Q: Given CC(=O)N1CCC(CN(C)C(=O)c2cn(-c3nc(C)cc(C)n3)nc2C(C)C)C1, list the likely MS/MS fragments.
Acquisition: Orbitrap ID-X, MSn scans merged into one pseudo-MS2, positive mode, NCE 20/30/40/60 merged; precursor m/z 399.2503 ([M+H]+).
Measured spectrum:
strong (>30%): 243.1242 [C13H15N4O+] 215.1293 [C12H15N4+] 125.0709 [C6H9N2O+]
medium (5-30%): 67.0290 172.0995 82.0651 [C5H8N+] 66.0338 [C4H4N+] 107.0604 [C6H7N2+] 175.0979 [C9H11N4+] 42.0339 [C2H4N+] 147.0916 80.0494 [C5H6N+]
